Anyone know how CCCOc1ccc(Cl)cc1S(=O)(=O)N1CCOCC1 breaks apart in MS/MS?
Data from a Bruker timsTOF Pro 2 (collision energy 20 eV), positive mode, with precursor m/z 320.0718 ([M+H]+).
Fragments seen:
peak_mz:
86.060 87.068 88.076 142.990 150.022 174.962 190.957 278.025 320.072
Height:
12 10 53 3 23 12 4 100 15
CCS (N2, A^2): 164.1
